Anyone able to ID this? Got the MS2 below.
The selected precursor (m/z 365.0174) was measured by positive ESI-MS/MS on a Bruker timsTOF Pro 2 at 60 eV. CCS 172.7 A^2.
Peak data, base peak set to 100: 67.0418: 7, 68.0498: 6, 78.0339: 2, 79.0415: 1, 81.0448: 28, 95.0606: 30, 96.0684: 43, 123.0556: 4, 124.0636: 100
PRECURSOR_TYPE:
[M+H]+
So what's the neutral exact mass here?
364.0096
Write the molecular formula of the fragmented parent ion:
C13H12ClF2N2O4S+
Annotated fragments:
124.0636 C6H8N2O+, 96.0684 C5H8N2+, 95.0606 C5H7N2+, 81.0448 C4H5N2+, 67.0418 C4H5N+
Which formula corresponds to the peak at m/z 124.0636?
C6H8N2O+
Anyone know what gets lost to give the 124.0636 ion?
C7H4ClF2O3S
Identify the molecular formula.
C13H11ClF2N2O4S
How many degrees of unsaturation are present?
8
Structural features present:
aniline nitrogen; sulfonamide; benzene ring; pyridine; aryl chloride
Putative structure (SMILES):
Cn1cccc(NS(=O)(=O)c2ccc(OC(F)F)c(Cl)c2)c1=O
